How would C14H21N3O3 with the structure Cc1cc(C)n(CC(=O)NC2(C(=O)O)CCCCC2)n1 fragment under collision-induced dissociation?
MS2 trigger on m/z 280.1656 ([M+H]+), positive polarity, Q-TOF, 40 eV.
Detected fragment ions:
{"data": [[109.076, 100, "C6H9N2+"], [110.097, 8, "C7H12N+"], [234.161, 7, "C13H20N3O+"], [81.070, 5, "C6H9+"], [98.097, 5, "C6H12N+"], [79.054, 4, "C6H7+"], [136.088, 2, "C7H10N3+"], [82.065, 2, "C5H8N+"]]}
Collision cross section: 166.1
